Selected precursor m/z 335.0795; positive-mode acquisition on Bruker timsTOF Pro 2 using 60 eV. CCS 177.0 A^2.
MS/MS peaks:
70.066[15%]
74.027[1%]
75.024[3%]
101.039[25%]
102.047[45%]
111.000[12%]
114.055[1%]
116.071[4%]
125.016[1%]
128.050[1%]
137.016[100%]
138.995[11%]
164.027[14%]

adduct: [M+H]+
formula: C16H15ClN2O4
smiles: c1cc(-c2nc(CC(=O)N3CCCC3C(=O)O)co2)ccc1Cl
